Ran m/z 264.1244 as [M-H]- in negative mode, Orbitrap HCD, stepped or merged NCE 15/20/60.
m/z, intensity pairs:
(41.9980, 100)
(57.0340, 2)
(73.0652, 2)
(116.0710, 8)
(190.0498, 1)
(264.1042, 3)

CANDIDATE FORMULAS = C14H19NO4 (+1.0 ppm), C7H19N7O2S (-1.6 ppm), C11H20FNO5 (-3.3 ppm), C15H15N5 (-4.0 ppm); 8 CHNOPSFCl formulas within 5 ppm
FORMULA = C14H19NO4
FRAGMENTS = 41.9980 CNO-
SMILES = CC(C)(C)OC(=O)NCC(C(=O)O)c1ccccc1
